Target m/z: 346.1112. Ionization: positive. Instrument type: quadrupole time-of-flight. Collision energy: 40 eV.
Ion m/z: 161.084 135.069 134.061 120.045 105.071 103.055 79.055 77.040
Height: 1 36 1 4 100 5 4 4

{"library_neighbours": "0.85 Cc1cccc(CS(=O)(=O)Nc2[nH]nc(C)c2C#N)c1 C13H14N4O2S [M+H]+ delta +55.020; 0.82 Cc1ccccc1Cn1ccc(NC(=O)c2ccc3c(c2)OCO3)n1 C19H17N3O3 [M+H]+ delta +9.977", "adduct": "[M+H]+", "candidate_formulas": "C18H19NO4S (+1.3 ppm), C10H15N7O7 (+1.8 ppm), C14H18F2N3O3P (-4.2 ppm); 75 CHNOPSFCl formulas within 10 ppm", "formula": "C18H19NO4S", "fragments": "135.069 C8H9NO+; 105.071 C8H9+; 103.055 C8H7+; 79.055 C6H7+; 77.040 C6H5+", "smiles": "CC(C(=O)N1CCOc2ccc(S(C)(=O)=O)cc21)c1ccccc1"}
